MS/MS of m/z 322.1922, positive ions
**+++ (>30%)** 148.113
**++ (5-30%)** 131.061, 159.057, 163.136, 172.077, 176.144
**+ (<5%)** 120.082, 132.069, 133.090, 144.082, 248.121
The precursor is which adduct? [M+H]+. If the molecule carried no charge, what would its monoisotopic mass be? 321.1841. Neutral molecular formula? C20H23N3O. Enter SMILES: CN(Cc1cc(=O)n2ccccc2n1)c1ccc(C(C)(C)C)cc1. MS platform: Bruker timsTOF Pro 2. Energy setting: 40 eV. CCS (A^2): 185.9.
